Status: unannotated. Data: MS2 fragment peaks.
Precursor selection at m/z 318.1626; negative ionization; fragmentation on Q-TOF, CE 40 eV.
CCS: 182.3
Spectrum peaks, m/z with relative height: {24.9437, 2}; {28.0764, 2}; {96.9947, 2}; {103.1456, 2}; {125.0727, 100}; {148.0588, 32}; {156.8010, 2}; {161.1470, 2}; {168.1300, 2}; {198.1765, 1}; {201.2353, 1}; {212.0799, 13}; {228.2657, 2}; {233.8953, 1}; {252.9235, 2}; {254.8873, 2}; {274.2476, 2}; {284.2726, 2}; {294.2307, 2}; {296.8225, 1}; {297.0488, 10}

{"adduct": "[M-H]-", "precursor_ion": "C17H21FN3O2-", "formula": "C17H22FN3O2", "groups": "amide, methoxy, tertiary amine, benzene ring, indole, pyrrolidine, aryl fluoride", "smiles": "c12cc(F)ccc1c(CCNC(=O)C1CC(OC)CN1C)c[nH]2"}
